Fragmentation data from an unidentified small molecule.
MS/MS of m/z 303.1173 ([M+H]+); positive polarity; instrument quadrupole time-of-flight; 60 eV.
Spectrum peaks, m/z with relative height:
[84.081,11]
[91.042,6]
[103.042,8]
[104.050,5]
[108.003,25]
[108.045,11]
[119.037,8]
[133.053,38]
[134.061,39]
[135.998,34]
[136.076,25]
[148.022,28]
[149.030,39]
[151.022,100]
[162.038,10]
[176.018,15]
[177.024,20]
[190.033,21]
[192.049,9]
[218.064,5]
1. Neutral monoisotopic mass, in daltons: 302.1089
2. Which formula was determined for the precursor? C16H19N2O2S+
3. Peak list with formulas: 190.033 C10H8NOS+, 149.030 C8H7NS+, 148.022 C8H6NS+
4. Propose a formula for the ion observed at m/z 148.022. C8H6NS+
5. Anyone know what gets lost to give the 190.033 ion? C6H11NO
6. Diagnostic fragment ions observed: 84.081 = tetrahydropyridinium (piperidine type)
7. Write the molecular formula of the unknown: C16H18N2O2S
8. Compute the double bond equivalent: 9
9. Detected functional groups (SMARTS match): amide, methoxy, benzene ring, piperidine, thiazole
10. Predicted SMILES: COc1ccc(-c2ncc(C(=O)N3CCCCC3)s2)cc1
11. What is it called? 1-[2-(4-methoxyphenyl)-1,3-thiazole-5-carbonyl]piperidine
